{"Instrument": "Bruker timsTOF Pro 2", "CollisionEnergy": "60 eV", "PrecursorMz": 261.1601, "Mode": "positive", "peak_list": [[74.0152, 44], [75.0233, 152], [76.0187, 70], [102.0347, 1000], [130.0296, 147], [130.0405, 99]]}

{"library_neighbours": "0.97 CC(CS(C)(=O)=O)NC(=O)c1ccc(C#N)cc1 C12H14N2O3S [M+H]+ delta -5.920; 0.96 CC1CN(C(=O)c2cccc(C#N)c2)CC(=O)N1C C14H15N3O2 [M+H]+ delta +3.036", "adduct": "[M+H]+", "formula": "C15H20N2O2", "precursor_ion": "C15H21N2O2+", "fragments": "130.0296 C8H4NO+; 102.0347 C7H4N+; 75.0233 C6H3+; 74.0152 C6H2+", "smiles": "COCCN(CC(C)C)C(=O)c1cccc(C#N)c1"}
